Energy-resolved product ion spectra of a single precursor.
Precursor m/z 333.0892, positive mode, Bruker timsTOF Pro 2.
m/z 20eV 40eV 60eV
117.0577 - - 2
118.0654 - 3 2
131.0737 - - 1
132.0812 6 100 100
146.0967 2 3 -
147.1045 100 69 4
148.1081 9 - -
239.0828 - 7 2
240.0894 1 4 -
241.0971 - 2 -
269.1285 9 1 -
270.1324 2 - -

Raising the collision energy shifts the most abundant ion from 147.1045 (C10H13N+) to 132.0812 (C9H10N+).
Question: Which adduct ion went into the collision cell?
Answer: [M+H]+
Question: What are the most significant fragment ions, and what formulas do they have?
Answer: 147.1045 C10H13N+, 132.0812 C9H10N+
Question: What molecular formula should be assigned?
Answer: C16H16N2O4S
Question: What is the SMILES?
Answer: OC(=O)c1ccnc(S(=O)(=O)N2CCc3cc(CC)ccc32)c1
